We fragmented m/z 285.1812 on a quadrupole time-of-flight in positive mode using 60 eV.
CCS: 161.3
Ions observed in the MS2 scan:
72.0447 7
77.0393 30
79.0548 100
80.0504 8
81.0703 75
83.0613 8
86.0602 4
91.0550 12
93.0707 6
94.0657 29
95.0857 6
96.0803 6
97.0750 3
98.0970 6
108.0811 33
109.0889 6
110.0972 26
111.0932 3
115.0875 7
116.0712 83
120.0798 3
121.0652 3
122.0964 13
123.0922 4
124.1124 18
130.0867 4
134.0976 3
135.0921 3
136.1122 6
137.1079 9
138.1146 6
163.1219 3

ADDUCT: [M+H]+
FORMULA: C14H24N2O4
SMILES: COCC(=O)N1CCN(C(=O)COC)C2CCCCC21
